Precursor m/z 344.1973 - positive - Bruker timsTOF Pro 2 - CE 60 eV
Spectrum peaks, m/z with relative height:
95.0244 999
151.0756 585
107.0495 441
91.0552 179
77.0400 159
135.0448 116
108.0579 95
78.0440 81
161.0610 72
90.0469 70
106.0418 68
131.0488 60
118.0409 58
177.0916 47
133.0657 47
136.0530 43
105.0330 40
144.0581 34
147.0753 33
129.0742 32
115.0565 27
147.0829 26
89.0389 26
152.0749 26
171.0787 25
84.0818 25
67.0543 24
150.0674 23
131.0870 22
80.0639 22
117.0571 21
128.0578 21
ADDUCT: [M+H]+
NEUTRAL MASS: 343.1896
PRECURSOR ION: C19H26N3O3+
FRAGMENTS: 151.0756 C9H11O2+, 107.0495 C7H7O+, 95.0244 C4H3N2O+
DIAGNOSTIC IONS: 107.0495 = hydroxybenzyl, 91.0552 = benzyl/tropylium, 77.0400 = phenyl
FORMULA: C19H25N3O3
RDBE: 9
GROUPS: amide; methoxy; benzene ring; piperidine; pyrazole
SMILES: COc1ccc(CCC2CCCCN2C(=O)c2cc[nH]n2)cc1OC
